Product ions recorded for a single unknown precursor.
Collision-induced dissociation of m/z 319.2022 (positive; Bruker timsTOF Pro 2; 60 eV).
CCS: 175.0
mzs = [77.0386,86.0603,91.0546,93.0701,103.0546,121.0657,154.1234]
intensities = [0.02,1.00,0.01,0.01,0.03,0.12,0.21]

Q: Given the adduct [M+H]+, what is the neutral mass? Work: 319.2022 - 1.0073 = 318.1949 Da.
Of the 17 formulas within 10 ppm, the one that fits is C18H26N2O3 (+1.8 ppm, RDBE 7).
Subformula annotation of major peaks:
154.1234 C9H16NO+, loss of C9H11NO2
121.0657 C8H9O+, loss of C10H18N2O2
86.0603 C4H8NO+, loss of C14H19NO2
Fragment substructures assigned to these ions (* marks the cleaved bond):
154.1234 *C1COCCN1C1CCCC1
121.0657 *CCc1cccc(O)c1
86.0603 *C1COCCN1*
The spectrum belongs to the C18H26N2O3 compound O=C(NCCc1cccc(O)c1)C1COCCN1C1CCCC1.
